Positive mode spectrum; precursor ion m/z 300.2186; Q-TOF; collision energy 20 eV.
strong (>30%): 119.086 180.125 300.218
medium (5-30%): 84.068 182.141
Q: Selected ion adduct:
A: [M+H]+
Q: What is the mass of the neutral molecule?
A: 299.2110
Q: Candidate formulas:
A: C17H25N5 (+1.1 ppm), C14H26FN5O (-2.7 ppm), C16H30ClN3 (-5.0 ppm), C16H29NO4 (+5.6 ppm), C11H27F2N5O2 (-6.5 ppm)
Q: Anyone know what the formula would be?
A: C17H25N5
Q: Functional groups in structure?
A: tertiary amine, benzene ring, piperazine
Q: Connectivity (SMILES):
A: Cc1nc(CN2CCN(Cc3c(C)cccc3C)CC2)n[nH]1
